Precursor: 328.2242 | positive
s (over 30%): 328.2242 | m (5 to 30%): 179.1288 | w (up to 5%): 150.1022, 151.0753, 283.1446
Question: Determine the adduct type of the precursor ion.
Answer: [M+H]+
Question: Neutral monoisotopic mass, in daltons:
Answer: 327.2171
Question: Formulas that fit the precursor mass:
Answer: C13H30FN3O5 (-0.1 ppm), C17H25N7 (-0.7 ppm), C14H31F2N3OS (+4.1 ppm); 8 CHNOPSFCl formulas within 5 ppm
Question: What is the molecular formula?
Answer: C17H25N7
Question: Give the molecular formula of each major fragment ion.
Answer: 179.1288 C9H15N4+, 150.1022 C8H12N3+
Question: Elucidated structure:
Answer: CCNc1cc(C)nc(N2CCN(c3ncc(CC)cn3)CC2)n1
Question: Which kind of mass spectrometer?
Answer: Orbitrap ID-X
Question: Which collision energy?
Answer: NCE 20%
